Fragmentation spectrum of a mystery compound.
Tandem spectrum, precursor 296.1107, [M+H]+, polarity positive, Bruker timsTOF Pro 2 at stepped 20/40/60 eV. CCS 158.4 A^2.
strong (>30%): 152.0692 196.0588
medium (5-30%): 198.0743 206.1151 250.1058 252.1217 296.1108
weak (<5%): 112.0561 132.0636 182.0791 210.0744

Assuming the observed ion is [M+H]+, M is 296.1107 - 1.0073 = 295.1034 Da.
Mass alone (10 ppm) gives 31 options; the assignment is C12H16F3NO4, error +1.0 ppm, RDBE 4.
Diagnostic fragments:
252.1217 C11H17F3NO2+, loss of carbon dioxide (CO2)
250.1058 C11H15F3NO2+, loss of formic acid (or H2O + CO) (CH2O2)
210.0744 C8H11F3NO2+, loss of C4H6O2
206.1151 C10H15F3N+, loss of C2H2O4
198.0743 C7H11F3NO2+, loss of C5H6O2
196.0588 C7H9F3NO2+, loss of C5H8O2
152.0692 C6H9F3N+, loss of C6H8O4
Structural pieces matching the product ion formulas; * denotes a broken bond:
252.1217 *C1CC(C(F)(F)F)CCN1C(=O)OCC1CC1
250.1058 *C1CC(C(F)(F)F)CCN1C(=O)OCC1CC1
210.0744 *COC(=O)N1CCC(C(F)(F)F)CC1*
198.0743 *N1CCC(C(F)(F)F)CC1C(=O)O
Confirmed: O=C(O)C1CC(C(F)(F)F)CCN1C(=O)OCC1CC1 (C12H16F3NO4).
